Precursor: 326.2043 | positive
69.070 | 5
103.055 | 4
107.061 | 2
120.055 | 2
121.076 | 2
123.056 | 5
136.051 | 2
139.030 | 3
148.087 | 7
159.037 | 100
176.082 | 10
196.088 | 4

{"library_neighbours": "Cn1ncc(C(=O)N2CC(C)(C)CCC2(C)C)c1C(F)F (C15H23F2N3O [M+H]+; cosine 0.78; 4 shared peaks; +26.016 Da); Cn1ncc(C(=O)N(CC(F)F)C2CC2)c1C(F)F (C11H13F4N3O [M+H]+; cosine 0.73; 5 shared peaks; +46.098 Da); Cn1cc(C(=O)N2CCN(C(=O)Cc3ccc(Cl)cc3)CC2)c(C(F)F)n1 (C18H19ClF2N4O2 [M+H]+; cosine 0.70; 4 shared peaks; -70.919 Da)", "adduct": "[M+H]+", "candidate_formulas": "C17H25F2N3O (+1.4 ppm), C10H22F3N9 (+6.1 ppm), C14H29F2N3OS (-9.0 ppm); 20 CHNOPSFCl formulas within 10 ppm", "formula": "C17H25F2N3O", "groups": "amide, pyrazole", "name": "N-cyclopropyl-5-(difluoromethyl)-N-(4-ethylcyclohexyl)-1-methyl-1H-pyrazole-4-carboxamide", "smiles": "CCC1CCC(N(C(=O)c2cnn(C)c2C(F)F)C2CC2)CC1", "instrument": "Bruker timsTOF Pro 2", "collision_energy": "40 eV", "ccs": "175.2"}
